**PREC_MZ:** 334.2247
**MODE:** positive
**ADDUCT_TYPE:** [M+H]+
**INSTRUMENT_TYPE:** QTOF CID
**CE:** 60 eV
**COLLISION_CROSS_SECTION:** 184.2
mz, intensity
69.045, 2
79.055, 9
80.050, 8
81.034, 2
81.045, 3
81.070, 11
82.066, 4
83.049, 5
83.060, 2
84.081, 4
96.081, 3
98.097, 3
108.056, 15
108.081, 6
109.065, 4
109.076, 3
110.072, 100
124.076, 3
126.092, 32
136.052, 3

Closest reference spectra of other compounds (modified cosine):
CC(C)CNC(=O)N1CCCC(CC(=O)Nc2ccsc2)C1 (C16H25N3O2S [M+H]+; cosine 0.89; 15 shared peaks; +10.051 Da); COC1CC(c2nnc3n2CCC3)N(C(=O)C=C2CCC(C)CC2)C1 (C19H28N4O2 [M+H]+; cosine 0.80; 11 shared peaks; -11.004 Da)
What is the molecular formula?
C17H27N5O2
Ring/double-bond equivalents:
7
Output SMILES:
CC(C)CNC(=O)N1CCCC(CC(=O)N2CCn3nccc32)C1
